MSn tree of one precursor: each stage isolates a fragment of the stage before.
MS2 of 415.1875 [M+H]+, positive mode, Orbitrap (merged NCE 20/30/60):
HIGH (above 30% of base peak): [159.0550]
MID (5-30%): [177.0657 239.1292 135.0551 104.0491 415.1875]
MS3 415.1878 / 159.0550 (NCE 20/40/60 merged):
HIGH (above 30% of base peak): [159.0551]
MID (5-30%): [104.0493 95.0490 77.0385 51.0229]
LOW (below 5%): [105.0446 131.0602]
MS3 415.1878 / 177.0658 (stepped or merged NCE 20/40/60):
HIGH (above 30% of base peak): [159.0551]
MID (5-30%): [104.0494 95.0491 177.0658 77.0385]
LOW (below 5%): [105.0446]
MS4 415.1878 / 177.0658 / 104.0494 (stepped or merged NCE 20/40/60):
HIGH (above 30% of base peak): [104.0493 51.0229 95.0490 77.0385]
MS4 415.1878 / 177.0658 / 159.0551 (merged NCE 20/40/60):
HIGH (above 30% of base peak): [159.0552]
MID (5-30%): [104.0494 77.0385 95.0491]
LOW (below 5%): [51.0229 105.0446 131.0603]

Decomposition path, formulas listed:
C23H23N6O2+, minus C14H16N4O gives C9H7N2O+
C23H23N6O2+, minus C14H14N4 gives C9H9N2O2+, minus C2H3NO2 gives C7H6N+
C23H23N6O2+, minus C14H14N4 gives C9H9N2O2+, minus H2O gives C9H7N2O+
Formula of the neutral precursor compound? C23H22N6O2
Output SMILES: Cc1cc(NC(=O)c2nn(C)c3ccccc23)ccc1NC(=O)c1cnn2c1CCC2
